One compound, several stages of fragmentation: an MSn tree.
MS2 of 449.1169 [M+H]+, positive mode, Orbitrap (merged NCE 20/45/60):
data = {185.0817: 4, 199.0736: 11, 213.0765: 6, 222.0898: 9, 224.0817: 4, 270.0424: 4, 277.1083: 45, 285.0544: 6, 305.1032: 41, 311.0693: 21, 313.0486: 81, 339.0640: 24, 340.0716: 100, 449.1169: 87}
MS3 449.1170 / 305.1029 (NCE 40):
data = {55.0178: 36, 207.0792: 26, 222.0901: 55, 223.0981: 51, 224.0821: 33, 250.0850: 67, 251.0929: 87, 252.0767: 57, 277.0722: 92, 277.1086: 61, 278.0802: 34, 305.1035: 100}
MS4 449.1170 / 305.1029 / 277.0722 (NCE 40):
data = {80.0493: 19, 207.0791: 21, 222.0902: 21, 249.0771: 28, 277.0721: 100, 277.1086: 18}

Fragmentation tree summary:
C24H19ClFN4O2+, minus C7H6ClF gives C17H13N4O2+, minus C2H4 gives C15H9N4O2+
1. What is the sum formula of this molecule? C24H18ClFN4O2
2. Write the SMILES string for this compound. C=CC(=O)Nc1ccc2ncnc(Nc3ccc(OCc4cccc(F)c4)c(Cl)c3)c2c1
3. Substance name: Allitinib
